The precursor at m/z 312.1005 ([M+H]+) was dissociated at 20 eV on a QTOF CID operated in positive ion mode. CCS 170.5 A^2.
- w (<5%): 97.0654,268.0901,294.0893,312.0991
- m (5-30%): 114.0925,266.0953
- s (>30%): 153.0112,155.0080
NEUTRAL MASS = 311.0924
FORMULA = C15H18ClNO4
SMILES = Cc1cc(C(=O)NC(C(=O)O)C2CCOCC2)ccc1Cl
